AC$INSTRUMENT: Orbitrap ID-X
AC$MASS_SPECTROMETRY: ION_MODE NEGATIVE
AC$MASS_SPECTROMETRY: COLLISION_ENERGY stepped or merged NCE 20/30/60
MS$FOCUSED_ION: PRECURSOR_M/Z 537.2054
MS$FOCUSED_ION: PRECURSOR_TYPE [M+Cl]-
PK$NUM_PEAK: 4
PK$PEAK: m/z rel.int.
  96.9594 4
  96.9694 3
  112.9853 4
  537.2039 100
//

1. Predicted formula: C28H35FO7
2. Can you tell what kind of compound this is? Steroids and steroid derivatives / Pregnane steroids
3. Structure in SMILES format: CC(=O)OCC(=O)C12OC3(CCCC3)OC1CC1C3CCC4=CC(=O)C=CC4(C)C3(F)C(O)CC12C
4. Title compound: amcinonide
